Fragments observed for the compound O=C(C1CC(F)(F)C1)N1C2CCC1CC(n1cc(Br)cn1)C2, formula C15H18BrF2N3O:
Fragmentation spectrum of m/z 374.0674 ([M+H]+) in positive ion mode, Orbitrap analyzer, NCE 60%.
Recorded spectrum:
[154.0780, 8]|[110.0968, 100]|[93.0701, 7]|[91.0543, 3]|[91.0356, 3]|[68.0496, 8]|[67.0543, 8]
